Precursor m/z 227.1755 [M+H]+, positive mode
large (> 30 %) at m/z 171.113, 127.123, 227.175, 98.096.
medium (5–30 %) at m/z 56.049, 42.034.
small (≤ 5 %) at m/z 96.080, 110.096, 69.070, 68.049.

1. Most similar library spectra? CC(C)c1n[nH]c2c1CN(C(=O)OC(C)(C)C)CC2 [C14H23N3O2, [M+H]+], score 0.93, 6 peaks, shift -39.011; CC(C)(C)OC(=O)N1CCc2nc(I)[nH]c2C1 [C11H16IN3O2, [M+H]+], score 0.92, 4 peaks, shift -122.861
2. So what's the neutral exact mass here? 226.1681
3. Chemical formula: C12H22N2O2
4. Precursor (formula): C12H23N2O2+
5. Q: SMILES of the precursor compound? CC(C)(C)OC(=O)N1CC2(CCNCC2)C1
6. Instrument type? Orbitrap ID-X, MSn scans merged into one pseudo-MS2
7. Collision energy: NCE 20/30/40/60 merged
